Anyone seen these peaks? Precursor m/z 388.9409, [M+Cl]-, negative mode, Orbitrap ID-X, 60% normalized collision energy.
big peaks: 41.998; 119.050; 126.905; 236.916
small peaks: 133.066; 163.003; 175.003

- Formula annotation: C9H11IN2O5
- State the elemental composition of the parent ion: C9H11ClIN2O5-
- Which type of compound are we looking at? Nucleosides, nucleotides, and analogues > Pyrimidine nucleosides > Pyrimidine 2-deoxyribonucleosides
- Known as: idoxuridine
- Which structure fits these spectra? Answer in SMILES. O=c1[nH]c(=O)n(C2CC(O)C(CO)O2)cc1I
